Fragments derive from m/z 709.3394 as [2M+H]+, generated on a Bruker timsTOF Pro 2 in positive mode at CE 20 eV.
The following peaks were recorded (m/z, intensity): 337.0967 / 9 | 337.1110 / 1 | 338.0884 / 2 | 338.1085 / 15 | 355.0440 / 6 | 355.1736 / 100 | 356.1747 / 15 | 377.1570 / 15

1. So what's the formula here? C17H21F3N4O
2. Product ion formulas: 355.1736 C17H22F3N4O+
